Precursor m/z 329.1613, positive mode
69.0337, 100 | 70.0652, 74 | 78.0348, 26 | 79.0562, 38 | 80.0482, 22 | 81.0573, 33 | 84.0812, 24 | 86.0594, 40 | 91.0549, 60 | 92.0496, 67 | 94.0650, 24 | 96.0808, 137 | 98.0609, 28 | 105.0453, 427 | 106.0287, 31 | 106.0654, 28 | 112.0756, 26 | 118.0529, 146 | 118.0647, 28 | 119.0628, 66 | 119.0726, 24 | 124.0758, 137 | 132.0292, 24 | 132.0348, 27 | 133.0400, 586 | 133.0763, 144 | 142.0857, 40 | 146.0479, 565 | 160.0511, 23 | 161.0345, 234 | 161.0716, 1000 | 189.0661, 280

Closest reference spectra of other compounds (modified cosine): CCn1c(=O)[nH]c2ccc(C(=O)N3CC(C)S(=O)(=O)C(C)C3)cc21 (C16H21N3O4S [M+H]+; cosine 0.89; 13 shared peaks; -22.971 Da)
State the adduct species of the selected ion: [M+H]+
Neutral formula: C17H20N4O3
Which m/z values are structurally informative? 70.0652 = pyrrolinium (proline/pyrrolidine immonium)
Resolved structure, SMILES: CCn1c(=O)[nH]c2ccc(C(=O)N3CC(N4CCCC4=O)C3)cc21
Which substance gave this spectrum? 1-ethyl-6-[3-(2-oxopyrrolidin-1-yl)azetidine-1-carbonyl]-2,3-dihydro-1H-1,3-benzodiazol-2-one
Instrument: Bruker timsTOF Pro 2
CE: 60 eV
Collision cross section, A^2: 181.6
